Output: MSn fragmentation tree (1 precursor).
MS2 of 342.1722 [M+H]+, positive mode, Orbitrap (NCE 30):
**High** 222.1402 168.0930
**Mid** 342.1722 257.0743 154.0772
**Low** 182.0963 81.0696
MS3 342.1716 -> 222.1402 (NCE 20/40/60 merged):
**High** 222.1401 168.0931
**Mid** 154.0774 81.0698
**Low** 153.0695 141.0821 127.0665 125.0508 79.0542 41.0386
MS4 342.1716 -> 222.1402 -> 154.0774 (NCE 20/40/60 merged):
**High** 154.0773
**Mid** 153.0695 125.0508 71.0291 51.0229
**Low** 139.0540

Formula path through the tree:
C18H21FN5O+ -(C6H4N2O)-> C12H17FN3+ -(C5H8)-> C7H9FN3+
Q: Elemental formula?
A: C18H20FN5O
Q: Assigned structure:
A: CCc1ncnc(N2CCCC(COc3cc(C#N)ccn3)C2)c1F
